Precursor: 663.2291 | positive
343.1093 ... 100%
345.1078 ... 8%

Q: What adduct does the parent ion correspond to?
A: [2M+Na]+
Q: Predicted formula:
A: C16H20N2O3S
Q: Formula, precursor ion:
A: C32H40N4NaO6S2+
Q: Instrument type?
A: Bruker timsTOF Pro 2
Q: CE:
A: 40 eV
Q: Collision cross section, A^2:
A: 253.2
